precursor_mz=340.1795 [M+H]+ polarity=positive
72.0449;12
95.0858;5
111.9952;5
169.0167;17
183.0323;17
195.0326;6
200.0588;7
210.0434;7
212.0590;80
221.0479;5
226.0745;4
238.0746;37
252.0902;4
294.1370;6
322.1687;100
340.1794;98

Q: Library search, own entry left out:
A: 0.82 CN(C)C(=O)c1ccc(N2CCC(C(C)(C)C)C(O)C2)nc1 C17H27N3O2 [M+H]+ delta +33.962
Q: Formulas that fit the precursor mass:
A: C17H26ClN3O2 (+2.6 ppm), C12H23F6N3O (-6.8 ppm), C11H25N5O7 (-9.4 ppm); 34 CHNOPSFCl formulas within 10 ppm
Q: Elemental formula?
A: C17H26ClN3O2
Q: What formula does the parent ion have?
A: C17H27ClN3O2+
Q: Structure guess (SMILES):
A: CN(C)C(=O)c1cnc(N2CCC(C(C)(C)C)C(O)C2)c(Cl)c1
Q: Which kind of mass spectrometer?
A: Bruker timsTOF Pro 2
Q: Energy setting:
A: stepped 20/40/60 eV
Q: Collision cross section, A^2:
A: 184.9
